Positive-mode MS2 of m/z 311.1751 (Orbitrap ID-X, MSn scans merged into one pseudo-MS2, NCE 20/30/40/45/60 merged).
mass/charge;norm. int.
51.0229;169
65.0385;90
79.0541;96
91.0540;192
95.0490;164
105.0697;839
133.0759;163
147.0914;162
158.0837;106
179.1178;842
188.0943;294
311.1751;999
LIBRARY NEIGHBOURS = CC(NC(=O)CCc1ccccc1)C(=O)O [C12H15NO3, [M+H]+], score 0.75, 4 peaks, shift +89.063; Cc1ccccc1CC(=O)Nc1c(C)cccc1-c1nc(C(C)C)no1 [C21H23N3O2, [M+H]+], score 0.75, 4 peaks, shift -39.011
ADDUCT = [M+H]+
FORMULA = C19H22N2O2
DIAGNOSTIC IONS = 91.0540 = benzyl/tropylium
SMILES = O=C(CCc1ccccc1)Nc1ccccc1N1CCOCC1
